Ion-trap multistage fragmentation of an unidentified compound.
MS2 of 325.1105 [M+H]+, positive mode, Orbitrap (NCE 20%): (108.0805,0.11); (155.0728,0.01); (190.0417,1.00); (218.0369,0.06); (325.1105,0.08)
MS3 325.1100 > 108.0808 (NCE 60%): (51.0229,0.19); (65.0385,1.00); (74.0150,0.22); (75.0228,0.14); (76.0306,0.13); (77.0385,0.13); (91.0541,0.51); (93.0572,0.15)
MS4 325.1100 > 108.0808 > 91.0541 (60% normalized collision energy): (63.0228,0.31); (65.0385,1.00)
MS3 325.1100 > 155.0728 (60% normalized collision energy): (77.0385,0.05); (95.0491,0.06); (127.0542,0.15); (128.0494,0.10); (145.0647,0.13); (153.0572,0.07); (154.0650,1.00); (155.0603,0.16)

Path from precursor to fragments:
C19H18ClN2O+ -(C12H8ClNO)-> C7H10N+ -(H3N)-> C7H7+
C19H18ClN2O+ -(C8H9ClNO)-> C11H9N+
{"formula": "C19H17ClN2O", "smiles": "Cc1ccccc1NC(=O)Cc1cccn1-c1ccc(Cl)cc1"}
